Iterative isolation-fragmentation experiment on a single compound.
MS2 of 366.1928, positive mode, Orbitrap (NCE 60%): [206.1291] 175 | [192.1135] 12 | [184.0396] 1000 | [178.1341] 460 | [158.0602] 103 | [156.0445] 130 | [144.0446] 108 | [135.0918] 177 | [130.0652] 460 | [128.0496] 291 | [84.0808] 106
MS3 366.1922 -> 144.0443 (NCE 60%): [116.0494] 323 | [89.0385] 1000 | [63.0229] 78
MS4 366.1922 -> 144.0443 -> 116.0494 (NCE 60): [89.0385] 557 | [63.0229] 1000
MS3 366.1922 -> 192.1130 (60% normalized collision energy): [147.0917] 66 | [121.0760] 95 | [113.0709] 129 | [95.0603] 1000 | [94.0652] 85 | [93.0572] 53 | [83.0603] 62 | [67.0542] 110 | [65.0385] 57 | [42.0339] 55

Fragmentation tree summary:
C20H24N5O2+ -(C11H18N4O)-> C9H6NO+ -(CO)-> C8H6N+
C20H24N5O2+ -(C10H10N2O)-> C10H14N3O+
{"adduct": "[M+H]+", "formula": "C20H23N5O2", "smiles": "Cc1cc(C2CCCN(C(=O)Cn3cc(C(N)=O)c4ccccc43)C2)n[nH]1"}
